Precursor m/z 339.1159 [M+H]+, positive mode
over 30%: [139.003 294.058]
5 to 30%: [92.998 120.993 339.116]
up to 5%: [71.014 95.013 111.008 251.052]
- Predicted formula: C16H16F2N2O4
- What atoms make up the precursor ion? C16H17F2N2O4+
- Substructure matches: carboxylic acid, amide, tertiary amine, benzene ring, furan, aryl fluoride
- What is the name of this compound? 5-{[2-(2,6-difluorophenyl)-2-(dimethylamino)ethyl]carbamoyl}furan-3-carboxylic acid
- Identify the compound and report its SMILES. CN(C)C(CNC(=O)c1cc(C(=O)O)co1)c1c(F)cccc1F
- Instrument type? Bruker timsTOF Pro 2
- CE: stepped 20/40/60 eV
- Collision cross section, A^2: 176.3
